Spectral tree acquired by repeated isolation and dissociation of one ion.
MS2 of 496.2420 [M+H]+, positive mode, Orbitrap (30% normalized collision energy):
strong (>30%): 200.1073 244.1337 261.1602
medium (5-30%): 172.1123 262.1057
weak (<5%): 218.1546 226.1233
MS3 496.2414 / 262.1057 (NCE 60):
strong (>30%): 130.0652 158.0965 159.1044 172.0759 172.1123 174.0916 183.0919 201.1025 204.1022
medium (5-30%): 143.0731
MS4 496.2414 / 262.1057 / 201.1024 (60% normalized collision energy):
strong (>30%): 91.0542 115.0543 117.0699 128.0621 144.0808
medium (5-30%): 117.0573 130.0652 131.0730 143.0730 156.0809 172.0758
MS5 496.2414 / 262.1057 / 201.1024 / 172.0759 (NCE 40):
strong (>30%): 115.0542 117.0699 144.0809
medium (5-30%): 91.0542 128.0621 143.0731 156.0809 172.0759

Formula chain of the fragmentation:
C25H33F3N3O4+, minus C13H18N2O2 gives C12H15F3NO2+
From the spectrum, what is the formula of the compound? C25H32F3N3O4
What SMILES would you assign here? CC(Cc1cc2c(c(C(N)=O)c1)N(CCCO)CC2)NCCOc1ccccc1OCC(F)(F)F
Identify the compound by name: Silodosin
